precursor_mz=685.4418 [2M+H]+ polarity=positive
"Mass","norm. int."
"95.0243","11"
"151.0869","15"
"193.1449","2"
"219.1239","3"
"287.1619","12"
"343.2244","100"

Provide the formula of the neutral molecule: C18H26N6O
Annotate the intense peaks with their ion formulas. 343.2244 C18H27N6O+, 287.1619 C14H19N6O+, 151.0869 C8H11N2O+
Identify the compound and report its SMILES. Cc1ccc(NC2CCN(C(=O)c3cnn(C(C)(C)C)c3)CC2)nn1
MS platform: Bruker timsTOF Pro 2
Which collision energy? 20/40/60 eV combined
CCS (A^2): 269.3
